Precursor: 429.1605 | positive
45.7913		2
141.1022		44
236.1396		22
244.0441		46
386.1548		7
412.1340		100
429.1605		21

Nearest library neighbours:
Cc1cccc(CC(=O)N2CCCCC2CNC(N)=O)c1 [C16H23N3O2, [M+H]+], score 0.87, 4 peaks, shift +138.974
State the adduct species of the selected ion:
[M+H]+
Predicted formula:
C18H25FN4O5S
Which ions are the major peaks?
412.1340 C18H23FN3O5S+; 244.0441 C10H11FNO3S+; 141.1022 C7H13N2O+
Annotated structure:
NC(=O)N1CCCC(CNC(=O)C2CC(O)CN2S(=O)(=O)c2ccc(F)cc2)C1
Instrument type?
Orbitrap ID-X
Energy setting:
NCE 20%
